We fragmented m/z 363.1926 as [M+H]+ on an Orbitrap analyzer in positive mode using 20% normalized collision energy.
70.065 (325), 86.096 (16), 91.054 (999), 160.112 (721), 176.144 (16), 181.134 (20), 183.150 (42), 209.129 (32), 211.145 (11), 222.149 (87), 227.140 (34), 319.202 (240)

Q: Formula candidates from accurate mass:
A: C17H31FN2OS2 (-2.4 ppm), C19H26N2O5 (+3.2 ppm), C17H23FN6O2 (-3.7 ppm); 27 CHNOPSFCl formulas within 5 ppm
Q: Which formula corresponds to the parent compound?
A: C19H26N2O5
Q: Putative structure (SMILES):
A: CC(C)CC(NC(=O)C1CCCN1C(=O)OCc1ccccc1)C(=O)O
Q: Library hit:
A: Prolylleucine
